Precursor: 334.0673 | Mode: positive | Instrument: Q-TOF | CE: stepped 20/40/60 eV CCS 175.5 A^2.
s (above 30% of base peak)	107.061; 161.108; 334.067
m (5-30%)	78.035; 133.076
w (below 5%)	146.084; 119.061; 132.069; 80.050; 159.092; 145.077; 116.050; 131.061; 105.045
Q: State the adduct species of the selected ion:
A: [M+H]+
Q: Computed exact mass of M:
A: 333.0589
Q: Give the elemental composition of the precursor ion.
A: C14H17BrN5+
Q: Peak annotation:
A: 161.108 C10H13N2+, 133.076 C8H9N2+, 107.061 C6H7N2+, 78.035 C5H4N+
Q: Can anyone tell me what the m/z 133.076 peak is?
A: C8H9N2+
Q: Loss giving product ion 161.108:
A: C4H4BrN3
Q: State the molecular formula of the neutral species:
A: C14H16BrN5
Q: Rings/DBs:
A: 9
Q: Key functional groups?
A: pyridine; piperidine; pyrimidine; aryl bromide
Q: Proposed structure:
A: n1cc(Br)cnc1NC1CCN(c2ccccn2)CC1
